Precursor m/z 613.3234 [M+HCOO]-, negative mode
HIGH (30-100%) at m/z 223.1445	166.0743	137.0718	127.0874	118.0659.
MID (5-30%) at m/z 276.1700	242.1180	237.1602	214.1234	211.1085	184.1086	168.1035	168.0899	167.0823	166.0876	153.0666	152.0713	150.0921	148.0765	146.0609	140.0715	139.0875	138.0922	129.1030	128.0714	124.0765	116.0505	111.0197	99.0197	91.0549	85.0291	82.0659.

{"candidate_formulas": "C27H49FO11 (-1.2 ppm), C23H45F5N4O6 (-1.3 ppm), C31H44N4O6 (-1.6 ppm), C33H54Cl2OS (-3.6 ppm); 118 CHNOPSFCl formulas within 5 ppm", "formula": "C31H44N4O6", "precursor_ion": "C32H45N4O8-", "fragments": "91.0549 C7H7-, 85.0291 C4H5O2-", "smiles": "CC(C)CC1NC(=O)C(Cc2ccccc2)NC(=O)C(CCCCCC(=O)C2CO2)NC(=O)C2CCCCN2C1=O", "instrument": "Orbitrap ID-X", "collision_energy": "NCE 60%"}
